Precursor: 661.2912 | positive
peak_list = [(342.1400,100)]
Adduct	[2M+Na]+
Neutral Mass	319.1508
Formula	C14H20F3N3O2
Fragments	342.1400 C14H20F3N3NaO2+
Instrument	Bruker timsTOF Pro 2
Collision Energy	20 eV
Ccs	237.5
